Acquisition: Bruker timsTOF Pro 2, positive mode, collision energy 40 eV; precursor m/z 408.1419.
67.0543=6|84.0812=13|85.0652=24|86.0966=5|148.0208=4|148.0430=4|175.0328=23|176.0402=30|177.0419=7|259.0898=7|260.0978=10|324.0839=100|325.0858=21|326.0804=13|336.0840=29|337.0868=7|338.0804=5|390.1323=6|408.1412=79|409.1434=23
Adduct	[M+H]+
Candidate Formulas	C11H18F5N7O4 (+1.4 ppm), C19H25N3O3S2 (+2.2 ppm), C12H28ClFN5O3PS (+5.7 ppm), C11H24ClF2N7O3S (+7.0 ppm); 150 CHNOPSFCl formulas within 10 ppm
Formula	C19H25N3O3S2
Smiles	O=S(=O)(c1ccc(-c2csc(NCC3CCCO3)n2)cc1)N1CCCCC1
